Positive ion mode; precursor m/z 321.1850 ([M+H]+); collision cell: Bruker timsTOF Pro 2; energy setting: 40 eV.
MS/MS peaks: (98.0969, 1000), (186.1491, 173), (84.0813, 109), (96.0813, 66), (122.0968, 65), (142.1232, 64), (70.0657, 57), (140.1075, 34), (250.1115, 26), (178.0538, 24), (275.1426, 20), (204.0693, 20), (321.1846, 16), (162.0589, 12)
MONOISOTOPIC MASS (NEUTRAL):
320.1770
Precursor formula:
C14H29N2O4S+
Key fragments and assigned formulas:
186.1491 C10H20NO2+; 98.0969 C6H12N+; 84.0813 C5H10N+
The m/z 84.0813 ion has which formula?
C5H10N+
Which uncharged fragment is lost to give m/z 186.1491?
C4H9NO2S
Structurally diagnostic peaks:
84.0813 = tetrahydropyridinium (piperidine type); 70.0657 = pyrrolinium (proline/pyrrolidine immonium)
Provide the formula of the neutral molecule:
C14H28N2O4S
Double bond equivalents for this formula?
2
Which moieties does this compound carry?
alcohol; tertiary amine; sulfonamide; piperidine; pyrrolidine
Candidate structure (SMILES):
CCOCC(O)CN1CCC(S(=O)(=O)N2CCCC2)CC1
